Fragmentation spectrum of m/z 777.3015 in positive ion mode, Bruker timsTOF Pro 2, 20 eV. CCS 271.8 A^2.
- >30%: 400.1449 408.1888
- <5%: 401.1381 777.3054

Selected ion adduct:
[2M+Na]+
Neutral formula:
C19H21F2N3O3
Assigned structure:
COC1CC(c2nnc(C)o2)N(C(=O)C2(c3ccc(F)cc3F)CCC2)C1
